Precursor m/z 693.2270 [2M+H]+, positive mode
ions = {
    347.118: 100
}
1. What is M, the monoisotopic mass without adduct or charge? 346.1100
2. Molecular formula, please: C16H18N4O3S
3. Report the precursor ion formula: C32H37N8O6S2+
4. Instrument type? Bruker timsTOF Pro 2
5. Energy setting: 20 eV
6. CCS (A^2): 250.7
